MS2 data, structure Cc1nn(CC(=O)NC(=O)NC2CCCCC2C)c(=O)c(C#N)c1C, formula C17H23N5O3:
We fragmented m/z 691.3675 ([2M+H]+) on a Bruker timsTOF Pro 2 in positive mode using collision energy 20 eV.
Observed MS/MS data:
**DOMINANT (above 30% of base peak)** 346.188
**INTERMEDIATE (5-30%)** 207.088
**MINOR (below 5%)** 190.062	250.094
CCS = 260.0
